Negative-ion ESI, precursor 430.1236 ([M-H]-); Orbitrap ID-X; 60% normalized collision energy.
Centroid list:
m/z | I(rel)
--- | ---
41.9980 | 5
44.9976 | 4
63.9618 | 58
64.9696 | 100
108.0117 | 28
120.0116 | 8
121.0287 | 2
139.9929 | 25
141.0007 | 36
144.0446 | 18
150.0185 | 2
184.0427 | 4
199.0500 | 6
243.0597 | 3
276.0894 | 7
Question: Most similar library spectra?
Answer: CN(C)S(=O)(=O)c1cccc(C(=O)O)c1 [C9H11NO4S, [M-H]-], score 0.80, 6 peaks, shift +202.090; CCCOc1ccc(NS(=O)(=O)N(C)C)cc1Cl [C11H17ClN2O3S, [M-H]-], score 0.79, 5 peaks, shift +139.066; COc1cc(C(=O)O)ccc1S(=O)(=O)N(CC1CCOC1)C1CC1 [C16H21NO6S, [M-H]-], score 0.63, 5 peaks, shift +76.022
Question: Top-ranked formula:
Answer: C21H22FN3O4S
Question: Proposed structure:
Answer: O=C(NCCS(=O)(=O)N1CCN(c2ccccc2F)CC1)c1cc2ccccc2o1
